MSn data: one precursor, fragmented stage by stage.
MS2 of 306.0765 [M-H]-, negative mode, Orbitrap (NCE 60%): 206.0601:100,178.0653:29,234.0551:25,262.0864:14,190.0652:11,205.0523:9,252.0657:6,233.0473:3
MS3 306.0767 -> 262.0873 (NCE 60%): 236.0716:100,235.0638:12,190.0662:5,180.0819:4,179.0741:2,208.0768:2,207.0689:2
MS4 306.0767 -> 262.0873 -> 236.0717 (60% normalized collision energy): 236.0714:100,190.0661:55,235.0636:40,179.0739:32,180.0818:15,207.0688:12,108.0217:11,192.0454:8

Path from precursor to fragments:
C18H12NO4- -(CO2)-> C17H12NO2- -(C2H2)-> C15H10NO2-
{"formula": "C18H13NO4", "smiles": "c1cc2c(cc1-c1cc(C(=O)O)c3ccccc3n1)OCCO2"}
